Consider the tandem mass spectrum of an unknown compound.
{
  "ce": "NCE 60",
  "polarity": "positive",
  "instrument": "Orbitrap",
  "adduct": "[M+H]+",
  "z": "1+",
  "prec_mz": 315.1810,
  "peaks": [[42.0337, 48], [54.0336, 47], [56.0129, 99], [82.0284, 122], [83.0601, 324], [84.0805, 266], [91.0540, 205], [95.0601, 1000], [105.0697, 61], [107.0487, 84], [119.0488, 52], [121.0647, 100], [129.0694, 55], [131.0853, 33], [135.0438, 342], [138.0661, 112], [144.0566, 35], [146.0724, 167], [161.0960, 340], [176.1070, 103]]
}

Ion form [M+H]+; neutral M computed as 315.1810 - 1.0073 = 314.1737.
5 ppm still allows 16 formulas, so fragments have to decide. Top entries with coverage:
C12H23ClN8 +1.0 ppm, 80%
C17H22N4O2 -1.8 ppm, 100%
C10H19FN10O +3.2 ppm, 90%
C10H22N10S -3.9 ppm, 57%
C17H22N4O2 (-1.8 ppm, RDBE 9) gives the best fit to the product ions.
Major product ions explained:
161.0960 C11H13O+, loss of C6H10N4O
146.0724 C10H10O+, loss of C7H13N4O
138.0661 C6H8N3O+, loss of C11H15NO
95.0601 C5H7N2+, loss of C12H16N2O2
91.0540 C7H7+, loss of C10H16N4O2; benzyl/tropylium
83.0601 C4H7N2+, loss of C13H16N2O2
82.0284 C4H4NO+, loss of C13H19N3O
Pieces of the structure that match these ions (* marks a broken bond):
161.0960 *CCCC(*)c1cccc(OC)c1
146.0724 *CCC(*)c1cccc(OC)c1
138.0661 *C(=O)NCc1cnn(C)c1
95.0601 *Cc1cnn(C)c1
The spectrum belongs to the C17H22N4O2 compound COc1cccc(C2CCCN2C(=O)NCc2cnn(C)c2)c1.
